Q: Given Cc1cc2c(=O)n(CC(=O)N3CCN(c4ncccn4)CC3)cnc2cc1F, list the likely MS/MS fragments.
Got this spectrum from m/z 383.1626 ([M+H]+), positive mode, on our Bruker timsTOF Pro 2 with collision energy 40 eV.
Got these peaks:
**tall (> 30 %)** 161.0514 [C9H6FN2+] 191.0621 [C10H8FN2O+]
**medium (5–30 %)** 122.0714 [C6H8N3+] 219.0565 [C11H8FN2O2+]
**short (≤ 5 %)** 162.0350 [C9H5FNO+] 165.1139 [C8H13N4+]
